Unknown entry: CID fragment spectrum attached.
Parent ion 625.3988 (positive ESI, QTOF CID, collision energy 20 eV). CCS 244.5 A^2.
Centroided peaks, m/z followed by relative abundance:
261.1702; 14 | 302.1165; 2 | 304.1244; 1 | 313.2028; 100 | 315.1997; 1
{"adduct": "[2M+H]+", "formula": "C18H24N4O", "smiles": "C1CC(c2cccnc2)N(C(=O)CC(C)c2c(C)n[nH]c2C)C1"}
